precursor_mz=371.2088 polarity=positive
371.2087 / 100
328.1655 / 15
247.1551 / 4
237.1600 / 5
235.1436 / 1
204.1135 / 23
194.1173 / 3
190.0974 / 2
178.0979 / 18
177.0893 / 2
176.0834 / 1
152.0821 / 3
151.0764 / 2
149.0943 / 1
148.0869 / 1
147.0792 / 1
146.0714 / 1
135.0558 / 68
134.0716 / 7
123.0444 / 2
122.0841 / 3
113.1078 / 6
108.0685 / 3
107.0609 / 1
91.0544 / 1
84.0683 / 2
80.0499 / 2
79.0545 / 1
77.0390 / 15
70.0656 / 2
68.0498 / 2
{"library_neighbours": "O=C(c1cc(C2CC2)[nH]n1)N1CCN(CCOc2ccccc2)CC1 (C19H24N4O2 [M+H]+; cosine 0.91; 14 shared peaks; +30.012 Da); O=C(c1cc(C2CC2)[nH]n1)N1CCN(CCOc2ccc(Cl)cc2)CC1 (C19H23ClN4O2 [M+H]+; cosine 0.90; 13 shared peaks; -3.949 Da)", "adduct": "[M+H]+", "formula": "C20H26N4O3", "smiles": "COc1ccc(OCCN2CCN(C(=O)c3cc(C4CC4)[nH]n3)CC2)cc1", "instrument": "Bruker timsTOF Pro 2", "collision_energy": "20/40/60 eV combined", "ccs": "201.8"}
